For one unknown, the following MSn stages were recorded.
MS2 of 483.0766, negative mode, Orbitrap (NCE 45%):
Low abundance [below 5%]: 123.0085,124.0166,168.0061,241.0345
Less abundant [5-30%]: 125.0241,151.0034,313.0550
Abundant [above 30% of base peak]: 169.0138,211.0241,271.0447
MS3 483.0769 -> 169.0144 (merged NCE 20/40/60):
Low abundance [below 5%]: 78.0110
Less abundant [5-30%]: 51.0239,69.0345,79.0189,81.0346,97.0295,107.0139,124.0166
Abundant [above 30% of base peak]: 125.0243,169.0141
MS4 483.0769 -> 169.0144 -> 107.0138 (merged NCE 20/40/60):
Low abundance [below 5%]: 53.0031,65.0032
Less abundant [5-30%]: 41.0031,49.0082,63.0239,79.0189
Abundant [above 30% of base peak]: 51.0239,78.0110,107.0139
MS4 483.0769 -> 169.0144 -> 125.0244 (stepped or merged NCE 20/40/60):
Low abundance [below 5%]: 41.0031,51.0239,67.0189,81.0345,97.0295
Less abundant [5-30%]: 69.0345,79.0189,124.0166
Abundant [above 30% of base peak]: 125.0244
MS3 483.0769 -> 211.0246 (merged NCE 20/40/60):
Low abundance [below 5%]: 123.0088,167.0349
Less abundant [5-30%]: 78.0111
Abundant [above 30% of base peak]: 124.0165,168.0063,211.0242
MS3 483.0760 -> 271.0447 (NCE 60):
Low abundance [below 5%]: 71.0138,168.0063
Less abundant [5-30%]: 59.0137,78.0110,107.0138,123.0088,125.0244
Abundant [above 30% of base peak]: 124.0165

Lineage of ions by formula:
C20H19O14- -(C13H14O9)-> C7H5O5- -(CH2O3)-> C6H3O2-
C20H19O14- -(C13H14O9)-> C7H5O5- -(CO2)-> C6H5O3-
C20H19O14- -(C11H12O8)-> C9H7O6-
C20H19O14- -(C9H8O6)-> C11H11O8-
What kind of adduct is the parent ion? [M-H]-
Molecular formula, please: C20H20O14
NP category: Shikimates and Phenylpropanoids; Phenolic acids (C6-C1); Gallotannins
What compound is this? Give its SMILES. O=C(OCC1OC(OC(=O)c2cc(O)c(O)c(O)c2)C(O)C(O)C1O)c1cc(O)c(O)c(O)c1
